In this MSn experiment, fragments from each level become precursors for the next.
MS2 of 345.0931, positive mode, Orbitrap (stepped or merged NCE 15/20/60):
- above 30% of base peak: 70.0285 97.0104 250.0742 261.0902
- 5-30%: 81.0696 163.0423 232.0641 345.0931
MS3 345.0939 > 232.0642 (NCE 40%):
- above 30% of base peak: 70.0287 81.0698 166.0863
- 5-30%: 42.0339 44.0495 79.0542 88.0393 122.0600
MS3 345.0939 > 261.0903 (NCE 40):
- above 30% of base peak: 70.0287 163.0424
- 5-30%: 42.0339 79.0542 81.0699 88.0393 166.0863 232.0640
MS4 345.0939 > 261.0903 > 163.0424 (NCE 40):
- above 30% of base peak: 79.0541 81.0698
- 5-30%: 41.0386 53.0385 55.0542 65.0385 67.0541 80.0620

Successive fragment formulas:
C14H21N2O4S2+ -(C5H7NS)-> C9H14NO4S+
C14H21N2O4S2+ -(C4H4S)-> C10H17N2O4S+ -(C4H6N2O)-> C6H11O3S+
{"adduct": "[M+H]+", "formula": "C14H20N2O4S2", "smiles": "O=C(NCc1cccs1)N1CCOC2(CCS(=O)(=O)CC2)C1"}
